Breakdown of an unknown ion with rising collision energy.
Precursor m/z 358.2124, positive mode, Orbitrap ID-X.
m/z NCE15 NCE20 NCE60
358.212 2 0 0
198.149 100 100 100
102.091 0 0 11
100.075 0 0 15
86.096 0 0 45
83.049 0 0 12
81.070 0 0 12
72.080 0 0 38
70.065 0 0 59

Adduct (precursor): [M+H]+
For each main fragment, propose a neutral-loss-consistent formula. 198.149 C11H20NO2+, 102.091 C5H12NO+, 100.075 C5H10NO+, 86.096 C5H12N+, 83.049 C5H7O+, 81.070 C6H9+, 72.080 C4H10N+, 70.065 C4H8N+
Which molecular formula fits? C20H27N3O3
Resolved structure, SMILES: c1(-c2ccccc2C)noc(C(C)N2CCOCC3(CCOCC3)C2)n1
